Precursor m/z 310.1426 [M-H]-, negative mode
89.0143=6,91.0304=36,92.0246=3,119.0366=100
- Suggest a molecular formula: C15H17N7O
- Candidate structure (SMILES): n1nc(C#N)ccc1NC1CC(=O)N(C)C1c1cnn(C)c1C
- Which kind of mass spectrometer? Bruker timsTOF Pro 2
- CE: 40 eV
- CCS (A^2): 176.1
